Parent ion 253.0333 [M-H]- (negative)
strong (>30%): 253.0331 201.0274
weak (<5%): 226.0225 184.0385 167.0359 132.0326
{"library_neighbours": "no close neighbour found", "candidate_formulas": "C7H12ClFN4OS (+0.5 ppm), C13H4F2N4 (+0.7 ppm), C10H13F3S2 (-2.0 ppm), C10H5F3N4O (-3.8 ppm); 14 CHNOPSFCl formulas within 5 ppm", "formula": "C10H5F3N4O", "fragments": "201.0274 C8H4F3N2O-", "groups": "aniline nitrogen, nitrile, benzene ring, trifluoromethyl", "smiles": "N#CC(C#N)=NNc1ccc(OC(F)(F)F)cc1", "name": "FCCP", "instrument": "Orbitrap ID-X", "collision_energy": "NCE 20%"}
